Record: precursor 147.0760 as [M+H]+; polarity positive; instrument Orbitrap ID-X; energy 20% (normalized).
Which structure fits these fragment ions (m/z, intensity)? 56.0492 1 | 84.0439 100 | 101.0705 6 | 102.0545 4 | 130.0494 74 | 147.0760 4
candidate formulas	C5H10N2O3 (-2.9 ppm)
formula	C5H10N2O3
class	Amino acids, peptides, and analogues
np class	Amino acids and Peptides; Small peptides; Aminoacids
smiles	NC(=O)CCC(N)C(=O)O
name	glutamine
reported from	Caenorhabditis elegans, Homo sapiens, Solanum lycopersicum, Rheum rhabarbarum, among others
